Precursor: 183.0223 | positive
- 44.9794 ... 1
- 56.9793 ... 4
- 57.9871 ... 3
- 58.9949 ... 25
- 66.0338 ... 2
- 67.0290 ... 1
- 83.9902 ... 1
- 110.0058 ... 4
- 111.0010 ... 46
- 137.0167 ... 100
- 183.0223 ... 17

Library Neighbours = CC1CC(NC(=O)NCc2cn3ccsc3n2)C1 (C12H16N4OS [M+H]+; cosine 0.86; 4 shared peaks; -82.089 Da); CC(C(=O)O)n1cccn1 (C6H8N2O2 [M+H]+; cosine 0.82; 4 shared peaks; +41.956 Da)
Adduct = [M+H]+
Candidate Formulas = C7H6N2O2S (+0.1 ppm), C6H8ClFO3 (+2.3 ppm), C7H3F5 (-2.6 ppm), C5H8FO4P (+3.3 ppm)
Formula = C7H6N2O2S
Smiles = O=C([O-])Cc1c[n+]2ccsc2[nH]1
Instrument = Orbitrap ID-X, MSn scans merged into one pseudo-MS2
Collision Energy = stepped or merged NCE 20/30/40/60
